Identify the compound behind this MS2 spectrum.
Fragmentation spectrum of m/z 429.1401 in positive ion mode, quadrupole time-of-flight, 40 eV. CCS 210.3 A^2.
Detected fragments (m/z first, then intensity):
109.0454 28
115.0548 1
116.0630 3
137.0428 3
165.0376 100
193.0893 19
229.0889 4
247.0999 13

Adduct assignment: [M+H]+. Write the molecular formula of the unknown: C21H21FN4O3S. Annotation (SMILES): O=C(CCS(=O)(=O)c1ccc2c(c1)CCC2)Nc1ncn(Cc2cccc(F)c2)n1.
